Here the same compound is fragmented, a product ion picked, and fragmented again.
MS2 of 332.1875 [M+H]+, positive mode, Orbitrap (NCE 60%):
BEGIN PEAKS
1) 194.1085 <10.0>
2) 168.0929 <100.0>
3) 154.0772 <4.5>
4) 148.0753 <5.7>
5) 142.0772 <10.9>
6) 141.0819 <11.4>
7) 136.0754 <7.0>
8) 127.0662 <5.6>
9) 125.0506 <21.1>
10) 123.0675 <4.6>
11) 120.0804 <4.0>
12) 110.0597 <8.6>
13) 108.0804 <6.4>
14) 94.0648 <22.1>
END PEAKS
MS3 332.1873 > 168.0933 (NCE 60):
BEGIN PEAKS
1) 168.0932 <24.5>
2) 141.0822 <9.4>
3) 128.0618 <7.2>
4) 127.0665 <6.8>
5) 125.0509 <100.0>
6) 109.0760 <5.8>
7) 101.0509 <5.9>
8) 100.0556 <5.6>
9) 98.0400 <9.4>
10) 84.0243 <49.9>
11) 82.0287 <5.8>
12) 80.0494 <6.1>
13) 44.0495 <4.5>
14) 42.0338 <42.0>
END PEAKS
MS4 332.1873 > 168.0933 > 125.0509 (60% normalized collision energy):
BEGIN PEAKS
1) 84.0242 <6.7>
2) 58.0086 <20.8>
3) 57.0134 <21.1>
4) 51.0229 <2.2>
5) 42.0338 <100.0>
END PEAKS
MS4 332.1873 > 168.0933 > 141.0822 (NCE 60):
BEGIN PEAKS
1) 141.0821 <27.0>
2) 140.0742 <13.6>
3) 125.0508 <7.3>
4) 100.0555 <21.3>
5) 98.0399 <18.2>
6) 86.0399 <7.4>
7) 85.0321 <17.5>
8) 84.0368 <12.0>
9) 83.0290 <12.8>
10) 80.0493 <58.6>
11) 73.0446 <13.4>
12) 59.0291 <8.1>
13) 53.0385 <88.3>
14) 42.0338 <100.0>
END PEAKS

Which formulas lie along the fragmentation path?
C17H23FN5O+ -(C9H12N2O)-> C8H11FN3+ -(C2H5N)-> C6H6FN2+
C17H23FN5O+ -(C9H12N2O)-> C8H11FN3+ -(CHN)-> C7H10FN2+
1. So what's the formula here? C17H22FN5O
2. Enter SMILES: Cc1nc(C)c(F)c(N2CCN(Cc3ccn(C)c(=O)c3)CC2)n1
